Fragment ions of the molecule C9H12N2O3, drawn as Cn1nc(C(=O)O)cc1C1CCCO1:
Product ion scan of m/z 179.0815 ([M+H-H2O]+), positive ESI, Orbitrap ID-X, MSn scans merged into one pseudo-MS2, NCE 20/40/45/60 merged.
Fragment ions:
Large: m/z 109.0396 [C5H5N2O+] / 127.0504 [C5H7N2O2+]
Medium: m/z 54.0338 / 71.0492 [C4H7O+] / 86.0035 / 179.0816 [C9H11N2O2+]
Small: m/z 41.0387 [C3H5+] / 43.0543 [C3H7+] / 52.0182 / 101.0028 / 106.9995 [C5HNO2+]
